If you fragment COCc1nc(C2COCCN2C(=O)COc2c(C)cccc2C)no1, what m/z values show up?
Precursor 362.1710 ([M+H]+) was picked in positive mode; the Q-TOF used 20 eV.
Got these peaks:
86.060 (Intensität 14) C4H8NO+
98.060 (Intensität 10) C5H8NO+
105.070 (Intensität 3) C8H9+
127.063 (Intensität 62) C6H9NO2+
135.081 (Intensität 34) C9H11O+
152.082 (Intensität 3) C7H10N3O+
163.076 (Intensität 32) C10H11O2+
183.069 (Intensität 3) C12H9NO+
212.103 (Intensität 19) C9H14N3O3+
220.134 (Intensität 16) C13H18NO2+
248.129 (Intensität 100) C14H18NO3+
362.171 (Intensität 19) C18H24N3O5+
